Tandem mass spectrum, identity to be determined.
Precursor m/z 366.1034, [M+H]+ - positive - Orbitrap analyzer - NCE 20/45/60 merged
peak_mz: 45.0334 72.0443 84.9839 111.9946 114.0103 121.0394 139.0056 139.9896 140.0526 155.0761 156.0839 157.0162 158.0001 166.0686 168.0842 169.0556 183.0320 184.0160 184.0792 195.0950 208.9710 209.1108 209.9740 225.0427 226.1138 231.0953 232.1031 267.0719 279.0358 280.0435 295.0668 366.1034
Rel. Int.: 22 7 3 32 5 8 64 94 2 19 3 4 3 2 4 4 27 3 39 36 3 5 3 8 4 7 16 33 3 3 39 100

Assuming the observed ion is [M+H]+, M is 366.1034 - 1.0073 = 365.0961 Da.
With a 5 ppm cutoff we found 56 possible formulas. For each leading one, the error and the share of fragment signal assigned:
C16H20N3O3PS -0.5 ppm, 91%
C17H20ClN3O2S -1.0 ppm, 98%
C12H21Cl2N7S +1.4 ppm, 79%
C10H17ClFN9OS +3.3 ppm, 93%
Preferred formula C17H20ClN3O2S -- -1.0 ppm, RDBE 9, strongest fragment support.
Product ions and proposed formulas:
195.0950 C10H15N2S+, loss of C7H6ClNO2
184.0792 C9H14NOS+, loss of C8H7ClN2O
183.0320 C8H8ClN2O+, loss of C9H13NOS
139.9896 C6H3ClNO+, loss of C11H18N2OS
139.0056 C6H4ClN2+, loss of C11H17NO2S
111.9946 C5H3ClN+, loss of C12H18N2O2S
45.0334 C2H5O+, loss of C15H16ClN3OS
Substructure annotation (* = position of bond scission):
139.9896 *C(=O)c1ccncc1Cl
111.9946 *c1ccncc1Cl
These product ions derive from CC(C)(C)c1csc(C2CN(C(=O)c3ccncc3Cl)CCO2)n1, molecular formula C17H20ClN3O2S.
